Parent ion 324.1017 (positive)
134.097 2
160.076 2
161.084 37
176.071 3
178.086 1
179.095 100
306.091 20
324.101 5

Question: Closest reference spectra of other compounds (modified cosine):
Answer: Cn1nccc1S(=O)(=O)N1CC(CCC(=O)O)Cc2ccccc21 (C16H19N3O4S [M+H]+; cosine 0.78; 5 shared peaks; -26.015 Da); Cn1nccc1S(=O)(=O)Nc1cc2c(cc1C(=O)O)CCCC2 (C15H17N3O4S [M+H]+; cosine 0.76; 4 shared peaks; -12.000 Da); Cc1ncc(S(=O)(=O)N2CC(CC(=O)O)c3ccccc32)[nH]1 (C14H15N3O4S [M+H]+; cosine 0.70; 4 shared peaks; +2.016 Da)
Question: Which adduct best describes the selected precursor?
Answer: [M+H]+
Question: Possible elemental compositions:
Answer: C14H17N3O4S (+1.4 ppm), C11H15F6NO3 (-3.7 ppm), C14H20ClF2NOS (+6.8 ppm), C20H12F3N (+6.9 ppm); 63 CHNOPSFCl formulas within 10 ppm
Question: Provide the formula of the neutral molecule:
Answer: C14H17N3O4S
Question: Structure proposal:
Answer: CN(c1cccc(CCC(=O)O)c1)S(=O)(=O)c1ccn(C)n1
Question: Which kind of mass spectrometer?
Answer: Bruker timsTOF Pro 2
Question: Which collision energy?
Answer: 20 eV
Question: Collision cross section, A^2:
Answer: 160.9
